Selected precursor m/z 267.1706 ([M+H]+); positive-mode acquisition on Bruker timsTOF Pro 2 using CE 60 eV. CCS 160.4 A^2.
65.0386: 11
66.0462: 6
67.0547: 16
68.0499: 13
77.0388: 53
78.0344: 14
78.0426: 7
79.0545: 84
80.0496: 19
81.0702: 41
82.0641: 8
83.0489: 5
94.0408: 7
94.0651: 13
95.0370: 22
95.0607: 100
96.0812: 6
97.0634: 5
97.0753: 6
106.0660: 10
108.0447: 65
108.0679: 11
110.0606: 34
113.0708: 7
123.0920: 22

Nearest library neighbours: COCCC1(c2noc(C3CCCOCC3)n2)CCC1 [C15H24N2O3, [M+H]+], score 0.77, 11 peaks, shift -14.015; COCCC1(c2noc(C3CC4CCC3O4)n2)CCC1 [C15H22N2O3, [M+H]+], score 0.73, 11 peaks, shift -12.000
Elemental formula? C14H22N2O3
Which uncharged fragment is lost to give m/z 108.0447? C8H17NO2
Molecular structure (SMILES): COCCC1(c2noc(C3CCOCC3)n2)CCC1
Identified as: 3-[1-(2-methoxyethyl)cyclobutyl]-5-(oxan-4-yl)-1,2,4-oxadiazole
